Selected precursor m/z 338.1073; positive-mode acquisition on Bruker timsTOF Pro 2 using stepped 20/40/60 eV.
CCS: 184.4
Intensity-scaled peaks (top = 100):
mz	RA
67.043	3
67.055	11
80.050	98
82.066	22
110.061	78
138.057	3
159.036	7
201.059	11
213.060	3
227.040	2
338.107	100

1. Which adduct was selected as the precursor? [M+H]+
2. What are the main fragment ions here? 201.059 C7H7F2N4O+; 82.066 C5H8N+; 67.055 C5H7+
3. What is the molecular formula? C14H13F2N5O3
4. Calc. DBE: 10
5. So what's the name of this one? 4-{3-[5-(2,2-difluoroethoxy)pyrazin-2-yl]-1,2,4-oxadiazol-5-yl}oxane-4-carbonitrile
6. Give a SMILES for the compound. N#CC1(c2nc(-c3cnc(OCC(F)F)cn3)no2)CCOCC1
